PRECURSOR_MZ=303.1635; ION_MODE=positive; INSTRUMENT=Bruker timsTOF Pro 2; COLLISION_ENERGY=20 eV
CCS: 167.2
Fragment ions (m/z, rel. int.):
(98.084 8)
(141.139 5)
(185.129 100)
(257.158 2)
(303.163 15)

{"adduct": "[M+H]+", "formula": "C13H20F2N4O2", "groups": "carboxylic acid, tertiary amine, piperazine, imidazole", "smiles": "CCC(C(=O)O)N1CCN(Cc2nccn2C(F)F)CC1"}
